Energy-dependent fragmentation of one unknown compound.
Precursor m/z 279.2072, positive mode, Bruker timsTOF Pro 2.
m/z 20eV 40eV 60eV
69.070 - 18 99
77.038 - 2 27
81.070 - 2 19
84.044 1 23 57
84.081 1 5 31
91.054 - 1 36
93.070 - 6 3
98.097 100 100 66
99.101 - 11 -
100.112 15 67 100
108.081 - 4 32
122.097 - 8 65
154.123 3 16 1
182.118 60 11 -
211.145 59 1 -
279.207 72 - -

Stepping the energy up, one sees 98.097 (C6H12N+) lose its lead to 100.112 (C6H14N+).
Adduct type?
[M+H]+
Which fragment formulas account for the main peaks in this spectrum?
211.145 C11H19N2O2+, 182.118 C10H16NO2+, 154.123 C9H16NO+, 122.097 C8H12N+, 108.081 C7H10N+, 100.112 C6H14N+, 98.097 C6H12N+, 91.054 C7H7+
Suggest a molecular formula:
C16H26N2O2
Structure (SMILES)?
CC(=C)CN(CC)C(=O)C1CC(=O)N(C2CCCC2)C1
